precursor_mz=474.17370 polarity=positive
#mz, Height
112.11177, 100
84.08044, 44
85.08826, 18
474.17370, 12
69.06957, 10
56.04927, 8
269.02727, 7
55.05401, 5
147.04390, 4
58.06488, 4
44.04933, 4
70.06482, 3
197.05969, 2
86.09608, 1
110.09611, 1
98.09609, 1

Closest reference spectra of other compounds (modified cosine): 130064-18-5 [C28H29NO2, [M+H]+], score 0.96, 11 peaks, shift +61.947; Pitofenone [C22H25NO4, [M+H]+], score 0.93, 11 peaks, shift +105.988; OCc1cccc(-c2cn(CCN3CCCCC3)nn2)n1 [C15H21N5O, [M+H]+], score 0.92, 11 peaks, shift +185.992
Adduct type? [M+H]+
Possible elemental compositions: C13H28F4N5O7P (+0.4 ppm), C28H27NO4S (+0.7 ppm), C26H24FN5OS (-4.5 ppm), C11H28ClF3N9O4P (+4.6 ppm), C20H23F4N5O4 (-4.6 ppm); 130 CHNOPSFCl formulas within 5 ppm
Formula: C28H27NO4S
What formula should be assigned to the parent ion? C28H28NO4S+
Informative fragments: 84.08044 = tetrahydropyridinium (piperidine type)
Based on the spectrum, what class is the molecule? Organooxygen compounds / Carbonyl compounds
Assigned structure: c1(O)ccc2c(C(=O)c3ccc(OCCN4CCCCC4)cc3)c(-c3ccc(O)cc3)sc2c1
Identified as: raloxifene
Instrument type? Orbitrap ID-X
Collision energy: NCE 20/45/60 merged
